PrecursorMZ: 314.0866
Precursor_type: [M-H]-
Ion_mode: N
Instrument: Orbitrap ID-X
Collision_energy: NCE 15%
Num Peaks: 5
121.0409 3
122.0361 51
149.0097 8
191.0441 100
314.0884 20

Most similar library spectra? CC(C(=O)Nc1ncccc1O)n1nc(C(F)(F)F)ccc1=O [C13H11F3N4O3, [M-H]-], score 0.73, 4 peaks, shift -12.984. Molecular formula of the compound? C12H12F3N5O2. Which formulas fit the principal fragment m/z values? 191.0441 C7H6F3N2O-; 122.0361 C5H4N3O-. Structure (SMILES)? c1cc(=O)n(C(C)C(=O)Nc2cc(C)[nH]n2)nc1C(F)(F)F.
